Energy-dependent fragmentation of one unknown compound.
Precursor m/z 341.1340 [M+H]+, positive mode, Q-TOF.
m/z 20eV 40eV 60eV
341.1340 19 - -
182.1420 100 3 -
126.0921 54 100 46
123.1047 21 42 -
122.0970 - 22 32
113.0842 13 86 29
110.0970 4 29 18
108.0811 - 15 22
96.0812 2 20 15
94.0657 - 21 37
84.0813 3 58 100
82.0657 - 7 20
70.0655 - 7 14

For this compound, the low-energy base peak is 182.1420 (C10H18N2O+) and the high-energy base peak is 84.0813 (C5H10N+).
{"formula": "C16H21FN2O3S", "smiles": "O=C(C)N(CC1CCCN1S(=O)(=O)c1ccccc1F)C1CC1"}
